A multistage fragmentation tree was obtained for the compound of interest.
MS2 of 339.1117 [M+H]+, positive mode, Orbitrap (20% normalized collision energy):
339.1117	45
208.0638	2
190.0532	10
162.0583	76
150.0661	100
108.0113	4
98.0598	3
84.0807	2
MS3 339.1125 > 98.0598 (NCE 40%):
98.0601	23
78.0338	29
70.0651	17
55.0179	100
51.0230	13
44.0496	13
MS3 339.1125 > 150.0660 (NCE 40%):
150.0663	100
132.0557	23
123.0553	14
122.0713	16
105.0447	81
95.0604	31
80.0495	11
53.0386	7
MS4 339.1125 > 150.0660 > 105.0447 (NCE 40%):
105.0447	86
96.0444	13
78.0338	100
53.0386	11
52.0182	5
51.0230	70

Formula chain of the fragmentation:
C14H19N4O4S+ -(C7H11NO3S)-> C7H8N3O+ -(CH3NO)-> C6H5N2+
- Elemental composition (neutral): C14H18N4O4S
- Predicted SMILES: Cc1ccc(-c2noc(C3CCN(S(C)(=O)=O)CC3)n2)c(=O)[nH]1
